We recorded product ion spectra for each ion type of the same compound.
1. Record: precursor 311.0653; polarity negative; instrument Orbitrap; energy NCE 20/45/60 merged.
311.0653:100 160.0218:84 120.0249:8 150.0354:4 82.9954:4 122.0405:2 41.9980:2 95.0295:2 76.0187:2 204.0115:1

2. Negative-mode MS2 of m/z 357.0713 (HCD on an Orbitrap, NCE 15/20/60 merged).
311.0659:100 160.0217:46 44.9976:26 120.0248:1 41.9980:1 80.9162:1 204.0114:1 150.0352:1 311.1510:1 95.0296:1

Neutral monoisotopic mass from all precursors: 312.0726 from 311.0653 as [M-H]-; 312.0731 from 357.0713 as [M+HCOO]-.
Formula: C17H13FN2OS
Fragments: from the [M-H]- precursor, 160.0218 C9H6NS-; 82.9954 C4H3S-
Smiles: O=C(NCc1ccc(F)cc1)c1ccc(-c2ccsc2)nc1
Name: N-[(4-FLUOROPHENYL)METHYL]-6-(THIOPHEN-3-YL)PYRIDINE-3-CARBOXAMIDE
